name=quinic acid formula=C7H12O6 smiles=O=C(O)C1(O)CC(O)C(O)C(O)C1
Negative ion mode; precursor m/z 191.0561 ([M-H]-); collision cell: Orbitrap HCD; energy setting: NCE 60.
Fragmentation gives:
strong [30-100%] | 85.0288 [C4H5O2-], 44.9977 [CHO2-]
medium [5-30%] | 109.0291 [C6H5O2-], 93.0339 [C6H5O-], 87.0081 [C3H3O3-], 81.0340 [C5H5O-], 71.0135 [C3H3O2-], 67.0185 [C4H3O-], 59.0132 [C2H3O2-], 43.0184 [C2H3O-], 41.0028 [C2HO-]
